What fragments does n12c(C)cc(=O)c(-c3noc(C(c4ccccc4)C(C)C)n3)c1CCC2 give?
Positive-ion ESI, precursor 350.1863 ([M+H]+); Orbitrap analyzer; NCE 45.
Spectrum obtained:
- 91.054 ... 27
- 105.070 ... 10
- 133.101 ... 2
- 159.117 ... 8
- 162.066 ... 3
- 175.087 ... 5
- 190.097 ... 100
